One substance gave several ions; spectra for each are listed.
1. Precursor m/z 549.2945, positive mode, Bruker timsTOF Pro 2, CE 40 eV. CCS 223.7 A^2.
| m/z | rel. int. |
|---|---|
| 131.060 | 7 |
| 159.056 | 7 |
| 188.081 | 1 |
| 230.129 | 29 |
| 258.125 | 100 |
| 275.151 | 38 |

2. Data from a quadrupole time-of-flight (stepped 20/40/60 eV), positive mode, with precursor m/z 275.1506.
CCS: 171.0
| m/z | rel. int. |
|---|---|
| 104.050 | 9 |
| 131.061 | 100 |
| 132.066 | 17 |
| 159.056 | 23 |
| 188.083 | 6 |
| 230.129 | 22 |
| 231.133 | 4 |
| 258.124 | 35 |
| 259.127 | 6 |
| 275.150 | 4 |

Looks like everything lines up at 274.1436 from 549.2945 as [2M+H]+, 274.1433 from 275.1506 as [M+H]+ neutral.
Which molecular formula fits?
C14H18N4O2
Which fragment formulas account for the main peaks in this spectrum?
from the [M+H]+ precursor, 258.124 C14H16N3O2+, 230.129 C13H16N3O+, 188.083 C10H10N3O+, 159.056 C9H7N2O+, 131.061 C8H7N2+
Putative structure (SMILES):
CC(C)(CNC(=O)Cc1c[nH]c2ncccc12)C(N)=O
